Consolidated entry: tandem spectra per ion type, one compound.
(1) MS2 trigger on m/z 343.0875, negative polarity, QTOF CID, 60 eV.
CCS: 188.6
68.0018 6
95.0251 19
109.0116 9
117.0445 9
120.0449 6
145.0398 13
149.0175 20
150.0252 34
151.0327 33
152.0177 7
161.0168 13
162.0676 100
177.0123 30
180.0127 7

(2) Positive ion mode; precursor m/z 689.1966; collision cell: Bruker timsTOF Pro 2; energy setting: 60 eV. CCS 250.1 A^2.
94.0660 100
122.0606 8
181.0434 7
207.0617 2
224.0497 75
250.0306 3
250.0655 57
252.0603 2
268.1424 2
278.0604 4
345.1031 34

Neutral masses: 344.0948 from 343.0875 as [M-H]-; 344.0947 from 689.1966 as [2M+H]+.
FORMULA	C16H16N4O3S
FRAGMENTS	from the [M-H]- precursor, 177.0123 C8H5N2OS-, 161.0168 C8H5N2S-, 151.0327 C7H7N2S-, 149.0175 C7H5N2S-, 117.0445 C7H5N2-
SMILES	Cc1oc(C(N)=O)cc1-c1csc(NC(=O)C(C)n2cccc2)n1
